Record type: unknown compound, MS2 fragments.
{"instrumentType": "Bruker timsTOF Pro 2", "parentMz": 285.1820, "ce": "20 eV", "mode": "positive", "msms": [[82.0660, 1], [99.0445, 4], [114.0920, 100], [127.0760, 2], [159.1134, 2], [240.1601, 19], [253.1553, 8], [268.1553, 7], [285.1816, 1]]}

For [M+H]+ the neutral molecule weighs 285.1820 - 1.0073 = 284.1747.
There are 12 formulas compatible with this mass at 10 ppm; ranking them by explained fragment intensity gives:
C14H24N2O4 +3.9 ppm, 100%
C8H25N6O3P +7.6 ppm, 95%
C12H26F2N2OS +4.7 ppm, 93%
C9H22F2N6O2 -8.8 ppm, 72%
C12H21FN6O -4.8 ppm, 71%
C14H24N2O4 accounts for the largest share of fragment intensity and is selected (+3.9 ppm, RDBE 4).
Fragments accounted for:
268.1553 C14H22NO4+, loss of ammonia (H3N)
253.1553 C13H21N2O3+, loss of methanol (CH4O)
240.1601 C13H22NO3+, loss of formamide (or NH3 + CO) (CH3NO)
114.0920 C6H12NO+, loss of C8H13NO3
99.0445 C5H7O2+, loss of C9H18N2O2
Parts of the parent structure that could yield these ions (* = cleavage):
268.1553 *C(=O)C1(COC)CCCN1C(=O)C1CC(OCC)C1
253.1553 *CC1(C(N)=O)CCCN1C(=O)C1CC(OCC)C1
240.1601 *C1(COC)CCCN1C(=O)C1CC(OCC)C1
114.0920 *N1CCCC1(*)COC
Best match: CCOC1CC(C(=O)N2CCCC2(COC)C(N)=O)C1 [C14H24N2O4]
